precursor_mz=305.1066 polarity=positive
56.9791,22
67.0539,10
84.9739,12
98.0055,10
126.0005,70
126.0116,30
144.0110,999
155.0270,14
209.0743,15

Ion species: [M+H]+
Possible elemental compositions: C14H16N4O2S (-0.2 ppm), C14H22ClO3P (-0.6 ppm), C13H18ClFN2O3 (+1.1 ppm), C9H16F4N4OS (+4.0 ppm), C11H22F2O3S2 (+4.9 ppm); 28 CHNOPSFCl formulas within 5 ppm
What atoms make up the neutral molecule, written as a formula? C14H16N4O2S
Best-matching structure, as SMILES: O=C(c1csc(C)n1)N1CCCC(Oc2cnccn2)C1
MS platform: Orbitrap ID-X
Energy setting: NCE 60
